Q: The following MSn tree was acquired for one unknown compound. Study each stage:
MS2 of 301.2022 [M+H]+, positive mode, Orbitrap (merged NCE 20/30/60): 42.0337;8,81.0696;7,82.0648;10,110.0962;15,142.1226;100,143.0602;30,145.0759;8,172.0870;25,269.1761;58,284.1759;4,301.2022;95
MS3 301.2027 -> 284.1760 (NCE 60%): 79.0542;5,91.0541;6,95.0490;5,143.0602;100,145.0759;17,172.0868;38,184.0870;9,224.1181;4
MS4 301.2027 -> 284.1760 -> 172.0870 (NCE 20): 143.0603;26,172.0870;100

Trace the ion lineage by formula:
C17H25N4O+ -(H3N)-> C17H22N3O+ -(C7H12O)-> C10H10N3+
Formula	C17H24N4O
Smiles	COCC1(CNc2nc3ccccc3nc2C)CCNCC1
